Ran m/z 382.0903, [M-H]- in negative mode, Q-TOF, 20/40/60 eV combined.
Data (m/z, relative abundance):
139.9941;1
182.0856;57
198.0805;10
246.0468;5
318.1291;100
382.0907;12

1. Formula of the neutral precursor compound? C16H21N3O4S2
2. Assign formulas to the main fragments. 246.0468 C12H10N2O2S-
3. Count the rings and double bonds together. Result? 8
4. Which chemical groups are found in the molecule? sulfonamide, benzene ring, pyridine
5. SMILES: CCN(CC)S(=O)(=O)c1ccc(S(=O)(=O)Nc2ncccc2C)cc1
6. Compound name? N1,N1-diethyl-N4-(3-methylpyridin-2-yl)benzene-1,4-disulfonamide
